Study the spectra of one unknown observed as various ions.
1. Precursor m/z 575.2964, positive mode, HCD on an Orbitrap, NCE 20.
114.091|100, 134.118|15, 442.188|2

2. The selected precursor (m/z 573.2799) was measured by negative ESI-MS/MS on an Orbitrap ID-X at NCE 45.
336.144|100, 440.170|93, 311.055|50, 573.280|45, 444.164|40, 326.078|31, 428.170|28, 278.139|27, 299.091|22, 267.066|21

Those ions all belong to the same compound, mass 574.2891 from 575.2964 as [M+H]+, 574.2872 from 573.2799 as [M-H]-.
Formula: C30H42N2O9
Fragments: from the [M+H]+ precursor, 134.118 C6H16NO2+, 114.091 C6H12NO+
Smiles: CCc1c(O)cc(O)c(C(=O)c2ccc(OCCN3CCOCC3)c(OC)c2)c1CC(=O)N(CCOC)CCOC
